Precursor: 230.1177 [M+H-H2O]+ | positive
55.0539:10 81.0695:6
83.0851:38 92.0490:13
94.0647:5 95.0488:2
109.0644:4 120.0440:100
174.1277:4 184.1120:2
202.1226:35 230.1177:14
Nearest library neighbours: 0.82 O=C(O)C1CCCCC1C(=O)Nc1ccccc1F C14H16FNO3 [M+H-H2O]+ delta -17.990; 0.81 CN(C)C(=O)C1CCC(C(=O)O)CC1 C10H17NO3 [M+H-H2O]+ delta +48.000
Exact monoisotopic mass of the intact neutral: 247.1208
Give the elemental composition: C14H17NO3
Predicted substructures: carboxylic acid; amide; benzene ring
Propose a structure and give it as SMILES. O=C(O)C1CCCCC1C(=O)Nc1ccccc1
Instrument: Orbitrap ID-X
CE: 30% (normalized)
